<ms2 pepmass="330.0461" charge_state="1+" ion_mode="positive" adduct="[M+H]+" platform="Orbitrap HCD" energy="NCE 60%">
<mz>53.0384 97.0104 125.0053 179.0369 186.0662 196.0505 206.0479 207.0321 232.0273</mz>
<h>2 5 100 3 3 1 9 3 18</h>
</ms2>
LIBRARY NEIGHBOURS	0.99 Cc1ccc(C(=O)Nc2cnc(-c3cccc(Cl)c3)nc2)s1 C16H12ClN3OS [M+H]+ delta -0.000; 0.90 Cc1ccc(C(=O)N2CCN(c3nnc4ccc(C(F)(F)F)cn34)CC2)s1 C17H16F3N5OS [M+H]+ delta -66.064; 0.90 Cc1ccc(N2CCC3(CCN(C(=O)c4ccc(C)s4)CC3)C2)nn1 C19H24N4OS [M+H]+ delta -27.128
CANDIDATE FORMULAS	C16H12ClN3OS (-0.4 ppm), C13H15NO5S2 (-1.0 ppm), C18H13Cl2NO (+4.3 ppm); 41 CHNOPSFCl formulas within 5 ppm
FORMULA	C16H12ClN3OS
SMILES	c1(-c2ncc(NC(=O)c3sccc3C)cn2)ccc(Cl)cc1
